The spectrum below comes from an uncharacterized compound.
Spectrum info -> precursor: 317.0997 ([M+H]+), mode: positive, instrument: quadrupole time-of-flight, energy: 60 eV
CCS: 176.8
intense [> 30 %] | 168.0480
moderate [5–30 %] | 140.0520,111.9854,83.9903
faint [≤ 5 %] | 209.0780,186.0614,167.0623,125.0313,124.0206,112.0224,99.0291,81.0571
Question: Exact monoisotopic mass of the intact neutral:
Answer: 316.0915
Question: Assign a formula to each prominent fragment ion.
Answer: 168.0480 C8H10NOS+, 111.9854 C4H2NOS+, 83.9903 C3H2NS+
Question: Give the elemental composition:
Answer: C13H20N2O3S2
Question: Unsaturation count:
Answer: 5
Question: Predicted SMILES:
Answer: CC1C(NC(=O)c2csc(C(C)(C)C)n2)CCS1(=O)=O
